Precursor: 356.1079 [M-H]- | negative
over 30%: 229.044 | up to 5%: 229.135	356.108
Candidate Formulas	C18H19N3O3S (+1.3 ppm), C17H21ClFNO4 (+2.4 ppm), C15H26ClF2NS2 (-3.2 ppm), C11H22ClFN5O3P (+5.3 ppm); 86 CHNOPSFCl formulas within 10 ppm
Formula	C18H19N3O3S
Fragments	229.044 C12H9N2OS-
Rdbe	11
Groups	amide, furan, thiophene, pyrimidine
Smiles	Cc1nc(-c2ccco2)nc2sc(C(=O)NCC3CCOC3)c(C)c12
Instrument	Bruker timsTOF Pro 2
Collision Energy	20 eV
Ccs	191.8
